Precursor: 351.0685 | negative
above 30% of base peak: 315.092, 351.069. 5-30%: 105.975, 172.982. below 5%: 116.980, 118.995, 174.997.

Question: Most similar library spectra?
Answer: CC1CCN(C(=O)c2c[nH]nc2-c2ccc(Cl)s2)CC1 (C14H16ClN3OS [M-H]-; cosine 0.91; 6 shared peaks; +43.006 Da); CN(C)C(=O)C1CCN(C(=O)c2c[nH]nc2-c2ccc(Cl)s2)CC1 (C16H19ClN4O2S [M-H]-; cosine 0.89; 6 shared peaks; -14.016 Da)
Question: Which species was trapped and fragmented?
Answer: [M-H]-
Question: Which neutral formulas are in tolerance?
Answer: C17H14F2O6 (-0.2 ppm), C13H19ClFN2O4P (+0.8 ppm), C15H17ClN4O2S (-0.8 ppm), C13H21O7PS (+3.5 ppm), C12H24Cl2FO4P (-4.4 ppm); 134 CHNOPSFCl formulas within 10 ppm
Question: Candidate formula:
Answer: C15H17ClN4O2S
Question: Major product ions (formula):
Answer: 315.092 C15H15N4O2S-, 172.982 C8HN2OS-
Question: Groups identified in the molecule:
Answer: amide; piperidine; thiophene; pyrazole; aryl chloride
Question: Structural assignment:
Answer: CC(=O)NC1CCN(C(=O)c2c[nH]nc2-c2ccc(Cl)s2)CC1
Question: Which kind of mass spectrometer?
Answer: Bruker timsTOF Pro 2
Question: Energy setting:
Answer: stepped 20/40/60 eV
Question: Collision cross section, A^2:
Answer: 181.6
